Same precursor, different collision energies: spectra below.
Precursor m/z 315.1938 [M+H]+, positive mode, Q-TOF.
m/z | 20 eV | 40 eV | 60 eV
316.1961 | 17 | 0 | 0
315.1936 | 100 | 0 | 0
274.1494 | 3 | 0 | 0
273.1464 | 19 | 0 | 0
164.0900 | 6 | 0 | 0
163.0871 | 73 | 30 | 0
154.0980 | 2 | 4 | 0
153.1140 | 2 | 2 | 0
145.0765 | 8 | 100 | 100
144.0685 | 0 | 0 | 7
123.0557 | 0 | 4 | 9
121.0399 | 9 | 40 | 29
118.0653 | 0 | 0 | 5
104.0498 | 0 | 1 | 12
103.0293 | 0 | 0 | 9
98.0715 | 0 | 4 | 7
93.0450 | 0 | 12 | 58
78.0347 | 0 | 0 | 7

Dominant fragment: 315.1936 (C16H23N6O+) at low energy, 145.0765 (C9H9N2+) at high energy.
1. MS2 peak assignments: 273.1464 C13H17N6O+, 163.0871 C9H11N2O+, 145.0765 C9H9N2+, 121.0399 C6H5N2O+, 104.0498 C7H6N+, 93.0450 C5H5N2+
2. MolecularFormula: C16H22N6O
3. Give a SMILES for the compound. Cc1nc(C)n(C2CN(C(=O)c3cccnc3NC(C)C)C2)n1
